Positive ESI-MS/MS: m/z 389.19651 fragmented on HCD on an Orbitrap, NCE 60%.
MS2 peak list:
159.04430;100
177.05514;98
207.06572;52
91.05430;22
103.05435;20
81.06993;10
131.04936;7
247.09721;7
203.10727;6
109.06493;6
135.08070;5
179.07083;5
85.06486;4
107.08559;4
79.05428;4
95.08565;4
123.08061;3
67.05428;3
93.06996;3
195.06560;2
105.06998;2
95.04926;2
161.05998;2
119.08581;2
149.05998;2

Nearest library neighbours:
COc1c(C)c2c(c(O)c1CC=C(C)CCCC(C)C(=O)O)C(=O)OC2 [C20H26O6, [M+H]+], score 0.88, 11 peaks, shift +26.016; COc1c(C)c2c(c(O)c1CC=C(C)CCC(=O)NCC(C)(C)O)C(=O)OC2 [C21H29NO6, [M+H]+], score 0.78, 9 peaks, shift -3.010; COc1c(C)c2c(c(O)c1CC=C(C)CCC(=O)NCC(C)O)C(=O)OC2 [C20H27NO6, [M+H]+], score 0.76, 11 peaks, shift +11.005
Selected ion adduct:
[M+H]+
MolecularFormula:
C22H28O6
m/z 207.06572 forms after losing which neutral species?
C11H18O2
So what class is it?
Lipids and lipid-like molecules > Prenol lipids > Terpene lactones
Write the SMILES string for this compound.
COc1c(C)c2c(c(O)c1CC=C(C)CCC=C(C)CCC(=O)O)C(=O)OC2
Molecule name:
Mycophenolic acid IV
